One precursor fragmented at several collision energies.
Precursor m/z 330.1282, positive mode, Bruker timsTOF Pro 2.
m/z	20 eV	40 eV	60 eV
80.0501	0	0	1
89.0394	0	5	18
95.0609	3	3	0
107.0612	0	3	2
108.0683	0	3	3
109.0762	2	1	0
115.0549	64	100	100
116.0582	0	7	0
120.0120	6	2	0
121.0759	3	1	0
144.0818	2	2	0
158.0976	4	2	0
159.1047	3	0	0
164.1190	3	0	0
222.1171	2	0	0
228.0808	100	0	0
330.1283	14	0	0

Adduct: [M+H]+
Fragments: 115.0549 C9H7+
Formula: C17H19N3O2S
Name: 3-(1-methyl-1H-pyrazol-4-yl)-4-(3-phenylprop-2-yn-1-yl)-1lambda6-thiomorpholine-1,1-dione
Smiles: Cn1cc(C2CS(=O)(=O)CCN2CC#Cc2ccccc2)cn1
